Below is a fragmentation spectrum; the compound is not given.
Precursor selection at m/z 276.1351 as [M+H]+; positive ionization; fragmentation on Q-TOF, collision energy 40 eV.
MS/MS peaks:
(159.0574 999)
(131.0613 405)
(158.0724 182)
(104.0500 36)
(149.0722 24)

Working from [M+H]+: M = 276.1351 - 1.0073 = 275.1278 Da.
Candidates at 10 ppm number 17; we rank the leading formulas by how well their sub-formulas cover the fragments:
C14H17N3O3 +3.0 ppm, 100%
C8H18N7O2P +6.8 ppm, 75%
C12H22NO4P -3.0 ppm, 62%
C11H18FN3O4 -1.1 ppm, 61%
C13H22ClNO3 -3.6 ppm, 61%
Most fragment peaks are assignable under C14H17N3O3, so it is kept (+3.0 ppm, RDBE 8).
Key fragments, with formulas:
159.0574 C9H7N2O+, loss of C5H11NO2
158.0724 C9H8N3+, loss of C5H10O3
131.0613 C8H7N2+, loss of C6H11NO3
Fragmentation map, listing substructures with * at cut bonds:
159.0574 *C(=O)c1cccc2[nH]c(C)nc12
131.0613 *c1cccc2[nH]c(C)nc12
Compound: Cc1nc2c(C(=O)NC3CC(O)C(O)C3)cccc2[nH]1; Formula: C14H17N3O3
